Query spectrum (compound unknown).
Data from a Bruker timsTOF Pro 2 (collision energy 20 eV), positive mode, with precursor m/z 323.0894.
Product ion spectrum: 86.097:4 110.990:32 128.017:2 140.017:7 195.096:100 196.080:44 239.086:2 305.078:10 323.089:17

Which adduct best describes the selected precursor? [M+H]+. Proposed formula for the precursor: C15H19N2O2S2+. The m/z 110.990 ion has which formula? C5H3OS+. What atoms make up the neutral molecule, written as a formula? C15H18N2O2S2. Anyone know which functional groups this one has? amide, thiophene. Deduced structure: CC(C)C(CNC(=O)c1cccs1)NC(=O)c1cccs1.
